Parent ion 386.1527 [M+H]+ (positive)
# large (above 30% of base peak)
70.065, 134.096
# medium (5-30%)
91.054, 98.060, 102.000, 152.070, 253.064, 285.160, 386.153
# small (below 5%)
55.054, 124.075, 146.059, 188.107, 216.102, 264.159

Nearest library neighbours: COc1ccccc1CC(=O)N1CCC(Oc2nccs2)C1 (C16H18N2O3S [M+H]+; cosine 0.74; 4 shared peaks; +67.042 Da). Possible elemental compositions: C10H21F2N9O3S (-0.5 ppm), C18H25F2N3S2 (-1.0 ppm), C20H23N3O3S (-1.5 ppm), C21H24NO4P (+2.9 ppm), C16H26ClF2NO5 (-3.5 ppm); 54 CHNOPSFCl formulas within 5 ppm. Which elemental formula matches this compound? C20H23N3O3S. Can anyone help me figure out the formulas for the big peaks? 285.160 C17H21N2O2+, 152.070 C8H10NO2+, 134.096 C9H12N+, 98.060 C5H8NO+, 70.065 C4H8N+. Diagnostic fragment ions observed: 70.065 = pyrrolinium (proline/pyrrolidine immonium). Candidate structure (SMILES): Cc1ccc(N2CC(C(=O)N3CCC(Oc4nccs4)C3)CC2=O)cc1C. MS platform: Orbitrap ID-X. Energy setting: merged NCE 20/30/60.
